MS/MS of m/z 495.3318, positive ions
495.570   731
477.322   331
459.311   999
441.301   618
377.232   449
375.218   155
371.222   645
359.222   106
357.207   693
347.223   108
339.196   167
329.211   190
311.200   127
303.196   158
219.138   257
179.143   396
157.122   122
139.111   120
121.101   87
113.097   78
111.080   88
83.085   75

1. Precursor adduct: [M+H]+
2. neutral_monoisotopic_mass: 494.3244
3. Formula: C28H46O7
4. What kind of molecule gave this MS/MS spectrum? Bile acids, alcohols and derivatives
5. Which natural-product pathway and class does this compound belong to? Terpenoids > Steroids
6. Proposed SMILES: CC(C)C(C)(O)CC(O)C(C)(O)C1CCC2(O)C3=CC(=O)C4CC(O)C(O)CC4(C)C3CCC12C
7. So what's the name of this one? Panuosterone
8. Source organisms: Tapinella panuoides
9. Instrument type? Orbitrap ID-X
10. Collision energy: NCE 20%
